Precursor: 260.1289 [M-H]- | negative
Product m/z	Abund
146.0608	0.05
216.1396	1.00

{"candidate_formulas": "C13H21F2NS (-0.4 ppm), C15H19NO3 (-1.2 ppm), C8H19N7OS (-3.8 ppm); 10 CHNOPSFCl formulas within 10 ppm", "formula": "C15H19NO3", "fragments": "216.1396 C14H18NO-; 146.0608 C9H8NO-", "neutral_losses": "CO2 (carbon dioxide) to 216.1396", "groups": "carboxylic acid; amide; benzene ring", "name": "2-{3-[(cyclopropylmethyl)(ethyl)carbamoyl]phenyl}acetic acid", "smiles": "CCN(CC1CC1)C(=O)c1cccc(CC(=O)O)c1", "instrument": "Bruker timsTOF Pro 2", "collision_energy": "stepped 20/40/60 eV", "ccs": "243.2"}
